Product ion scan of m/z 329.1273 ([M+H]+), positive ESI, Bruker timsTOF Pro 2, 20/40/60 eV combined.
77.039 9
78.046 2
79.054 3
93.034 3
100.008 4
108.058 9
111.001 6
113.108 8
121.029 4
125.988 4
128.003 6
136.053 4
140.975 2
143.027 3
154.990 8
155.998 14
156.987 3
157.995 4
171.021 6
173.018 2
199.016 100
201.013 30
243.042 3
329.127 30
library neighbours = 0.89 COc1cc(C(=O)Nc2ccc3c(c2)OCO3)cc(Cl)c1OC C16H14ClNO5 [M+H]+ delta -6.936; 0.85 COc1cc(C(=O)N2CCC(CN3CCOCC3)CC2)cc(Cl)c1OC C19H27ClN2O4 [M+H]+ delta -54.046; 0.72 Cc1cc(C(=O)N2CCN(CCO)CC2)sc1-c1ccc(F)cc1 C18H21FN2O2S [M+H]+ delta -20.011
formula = C15H21ClN2O4
fragments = 199.016 C9H8ClO3+; 155.998 C7H5ClO2+; 77.039 C6H5+
groups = amide, alcohol, methoxy, tertiary amine, benzene ring, piperazine, aryl chloride
smiles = COc1cc(C(=O)N2CCN(CCO)CC2)cc(Cl)c1OC
